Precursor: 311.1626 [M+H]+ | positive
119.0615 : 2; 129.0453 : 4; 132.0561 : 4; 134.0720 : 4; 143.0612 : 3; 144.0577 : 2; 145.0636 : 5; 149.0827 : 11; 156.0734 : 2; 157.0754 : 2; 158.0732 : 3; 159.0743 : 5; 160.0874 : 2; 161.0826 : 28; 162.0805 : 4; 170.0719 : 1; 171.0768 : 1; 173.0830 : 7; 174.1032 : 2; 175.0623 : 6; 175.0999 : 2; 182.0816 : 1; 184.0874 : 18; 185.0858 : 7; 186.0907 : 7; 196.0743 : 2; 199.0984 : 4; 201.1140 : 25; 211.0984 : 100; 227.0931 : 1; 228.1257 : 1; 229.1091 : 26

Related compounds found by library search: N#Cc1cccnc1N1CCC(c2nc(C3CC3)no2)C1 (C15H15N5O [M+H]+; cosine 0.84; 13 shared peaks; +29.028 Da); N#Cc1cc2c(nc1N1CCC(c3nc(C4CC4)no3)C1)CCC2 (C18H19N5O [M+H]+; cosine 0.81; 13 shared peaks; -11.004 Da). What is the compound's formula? C16H18N6O. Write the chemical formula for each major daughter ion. 229.1091 C12H13N4O+; 201.1140 C11H13N4+; 161.0826 C8H9N4+. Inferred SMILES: Cc1nnc(N2CCC(c3nc(C4CC4)no3)C2)c(C#N)c1C. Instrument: Bruker timsTOF Pro 2. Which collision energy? 40 eV. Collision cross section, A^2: 175.9.
